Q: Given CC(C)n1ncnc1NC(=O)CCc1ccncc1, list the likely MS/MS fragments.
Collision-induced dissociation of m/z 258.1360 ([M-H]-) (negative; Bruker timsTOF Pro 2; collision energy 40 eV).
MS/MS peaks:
216.0889:5[C10H10N5O-] 174.0673:19 171.0672:3 125.0833:2[C5H9N4-] 109.0158:10[C3HN4O-] 104.0505:3[C7H6N-] 83.0370:100[C2H3N4-]
